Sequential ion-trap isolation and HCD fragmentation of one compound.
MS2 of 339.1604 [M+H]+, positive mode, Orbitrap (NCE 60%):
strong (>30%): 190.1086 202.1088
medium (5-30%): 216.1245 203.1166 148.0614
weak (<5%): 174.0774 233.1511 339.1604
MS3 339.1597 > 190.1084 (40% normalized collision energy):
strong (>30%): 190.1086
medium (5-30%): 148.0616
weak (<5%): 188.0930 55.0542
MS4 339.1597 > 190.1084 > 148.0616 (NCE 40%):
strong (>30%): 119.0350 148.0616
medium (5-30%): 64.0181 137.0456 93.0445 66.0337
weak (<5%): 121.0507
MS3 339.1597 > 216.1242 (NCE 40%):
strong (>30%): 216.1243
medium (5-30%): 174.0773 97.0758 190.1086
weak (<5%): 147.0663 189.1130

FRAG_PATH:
C14H23N6O2S+ -(C5H11NO2S)-> C9H12N5+ -(C3H6)-> C6H6N5+
C14H23N6O2S+ -(C3H9NO2S)-> C11H14N5+
{"formula": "C14H22N6O2S", "smiles": "CCCS(=O)(=O)NCCn1ncc2c(N3CCCC3)ncnc21"}
